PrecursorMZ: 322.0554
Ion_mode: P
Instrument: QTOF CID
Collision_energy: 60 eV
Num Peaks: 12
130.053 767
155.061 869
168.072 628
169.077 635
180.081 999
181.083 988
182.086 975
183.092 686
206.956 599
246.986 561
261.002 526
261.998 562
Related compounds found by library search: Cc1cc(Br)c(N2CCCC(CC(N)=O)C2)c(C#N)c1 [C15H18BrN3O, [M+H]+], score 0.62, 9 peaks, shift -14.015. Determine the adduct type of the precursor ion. [M+H]+. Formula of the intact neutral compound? C14H16BrN3O. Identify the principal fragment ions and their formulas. 183.092 C12H11N2+; 182.086 C12H10N2+; 180.081 C13H10N+; 155.061 C10H7N2+; 130.053 C8H6N2+. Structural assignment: N#Cc1cc(Br)ccc1N1CCCC(CC(N)=O)C1.
